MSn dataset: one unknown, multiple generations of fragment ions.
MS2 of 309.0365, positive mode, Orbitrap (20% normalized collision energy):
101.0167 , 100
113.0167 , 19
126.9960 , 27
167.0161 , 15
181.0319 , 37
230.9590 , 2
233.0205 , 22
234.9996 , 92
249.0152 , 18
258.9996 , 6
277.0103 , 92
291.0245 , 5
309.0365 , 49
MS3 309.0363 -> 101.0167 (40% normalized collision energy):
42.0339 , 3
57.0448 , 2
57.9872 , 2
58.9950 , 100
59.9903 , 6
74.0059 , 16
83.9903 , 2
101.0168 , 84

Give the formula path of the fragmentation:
C13H13N2O3S2+ -(C10H8O3S)-> C3H5N2S+
ADDUCT: [M+H]+
FORMULA: C13H12N2O3S2
SMILES: COC(=O)c1ccccc1SCC(=O)Nc1nccs1
NAME: methyl 2-{[2-oxo-2-(1,3-thiazol-2-ylamino)ethyl]sulfanyl}benzoate
